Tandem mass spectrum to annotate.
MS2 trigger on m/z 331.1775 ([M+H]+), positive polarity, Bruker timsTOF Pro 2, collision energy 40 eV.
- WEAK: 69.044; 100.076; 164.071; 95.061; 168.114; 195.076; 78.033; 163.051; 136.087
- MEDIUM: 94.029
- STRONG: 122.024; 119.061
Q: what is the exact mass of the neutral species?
330.1692
Precursor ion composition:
C17H23N4O3+
What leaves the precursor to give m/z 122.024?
C11H19N3O
What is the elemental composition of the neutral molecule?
C17H22N4O3
DBE:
9
Propose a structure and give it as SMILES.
COC1CC(c2ncc[nH]2)N(C(=O)c2ccc(OC(C)C)nc2)C1
What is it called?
5-[(4R)-2-(1H-imidazol-2-yl)-4-methoxypyrrolidine-1-carbonyl]-2-(propan-2-yloxy)pyridine
